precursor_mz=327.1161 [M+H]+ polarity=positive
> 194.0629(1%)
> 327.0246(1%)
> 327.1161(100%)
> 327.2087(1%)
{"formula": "C18H18N2O2S", "instrument": "Orbitrap ID-X", "collision_energy": "20% (normalized)"}
